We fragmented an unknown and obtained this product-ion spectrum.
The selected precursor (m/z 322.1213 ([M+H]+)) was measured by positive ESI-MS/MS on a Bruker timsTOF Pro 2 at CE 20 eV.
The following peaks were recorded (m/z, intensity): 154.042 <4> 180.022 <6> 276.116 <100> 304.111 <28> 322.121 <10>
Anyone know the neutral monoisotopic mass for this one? 321.1132. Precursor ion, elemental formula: C17H21ClNO3+. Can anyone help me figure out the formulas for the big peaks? 304.111 C17H19ClNO2+, 276.116 C16H19ClNO+, 180.022 C9H7ClNO+, 154.042 C8H9ClN+. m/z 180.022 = C9H7ClNO+. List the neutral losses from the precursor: H2O (water) to 304.111, CH2O2 (formic acid (or H2O + CO)) to 276.116. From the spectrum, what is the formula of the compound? C17H20ClNO3. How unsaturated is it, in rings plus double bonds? 8. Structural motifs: carboxylic acid, amide, benzene ring, aryl chloride. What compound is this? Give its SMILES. C1CN(C(=O)CC2CCC(C(=O)O)CC2)c2ccc(Cl)cc21.
